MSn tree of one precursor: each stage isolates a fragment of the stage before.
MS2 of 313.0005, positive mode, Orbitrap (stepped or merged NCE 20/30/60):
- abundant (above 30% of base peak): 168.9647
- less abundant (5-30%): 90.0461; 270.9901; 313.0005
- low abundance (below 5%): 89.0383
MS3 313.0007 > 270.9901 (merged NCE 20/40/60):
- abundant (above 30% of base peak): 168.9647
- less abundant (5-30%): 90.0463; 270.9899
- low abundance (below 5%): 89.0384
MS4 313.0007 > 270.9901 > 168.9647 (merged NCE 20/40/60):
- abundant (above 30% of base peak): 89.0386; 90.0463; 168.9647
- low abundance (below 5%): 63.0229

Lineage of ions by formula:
C12H14BrN2OS+ -(C2H2O)-> C10H12BrN2S+ -(C3H6N2S)-> C7H6Br+
ADDUCT: [M+H]+
FORMULA: C12H13BrN2OS
SMILES: CC(=O)N1CCN=C1SCc1ccc(Br)cc1
